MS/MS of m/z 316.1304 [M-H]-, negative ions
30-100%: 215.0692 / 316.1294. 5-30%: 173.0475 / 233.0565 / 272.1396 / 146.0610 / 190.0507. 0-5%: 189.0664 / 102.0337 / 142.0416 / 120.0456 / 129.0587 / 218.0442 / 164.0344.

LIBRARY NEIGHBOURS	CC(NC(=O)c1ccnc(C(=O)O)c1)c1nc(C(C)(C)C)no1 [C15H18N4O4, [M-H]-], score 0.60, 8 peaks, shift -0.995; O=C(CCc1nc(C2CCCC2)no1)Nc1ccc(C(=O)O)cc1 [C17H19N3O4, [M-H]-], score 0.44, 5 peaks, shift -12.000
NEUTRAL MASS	317.1376
CANDIDATE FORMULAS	C16H19N3O4 (+0.4 ppm), C9H19N9O2S (-1.8 ppm), C10H20N7O3P (+3.6 ppm), C12H26F2NO2PS (-4.2 ppm); 41 CHNOPSFCl formulas within 10 ppm
FORMULA	C16H19N3O4
FRAGMENTS	272.1396 C15H18N3O2-; 190.0507 C10H8NO3-; 173.0475 C10H7NO2-; 146.0610 C9H8NO-; 102.0337 C7H4N-
RDBE	9
GROUPS	carboxylic acid, amide, benzene ring
SMILES	C(C)(C)(C)c1noc(C(C)NC(=O)c2cccc(C(=O)O)c2)n1
NAME	3-{[1-(3-tert-butyl-1,2,4-oxadiazol-5-yl)ethyl]carbamoyl}benzoic acid
INSTRUMENT	Bruker timsTOF Pro 2
COLLISION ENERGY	20/40/60 eV combined
CCS	189.3
